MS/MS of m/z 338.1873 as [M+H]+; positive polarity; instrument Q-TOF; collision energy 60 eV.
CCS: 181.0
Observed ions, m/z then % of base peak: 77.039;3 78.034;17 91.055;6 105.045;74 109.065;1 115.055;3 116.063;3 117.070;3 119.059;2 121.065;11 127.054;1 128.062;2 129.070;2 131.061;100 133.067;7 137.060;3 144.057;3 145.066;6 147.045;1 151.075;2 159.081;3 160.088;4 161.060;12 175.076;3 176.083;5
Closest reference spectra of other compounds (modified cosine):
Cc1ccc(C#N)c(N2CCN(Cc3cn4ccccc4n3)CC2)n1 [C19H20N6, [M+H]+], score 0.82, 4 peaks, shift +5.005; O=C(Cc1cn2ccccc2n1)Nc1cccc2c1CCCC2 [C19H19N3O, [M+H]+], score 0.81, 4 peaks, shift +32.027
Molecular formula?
C20H23N3O2
Telltale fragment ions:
91.055 = benzyl/tropylium, 77.039 = phenyl
Compound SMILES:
O(C)c1ccc(C2CCCN2Cc2cn3ccccc3n2)c(OC)c1
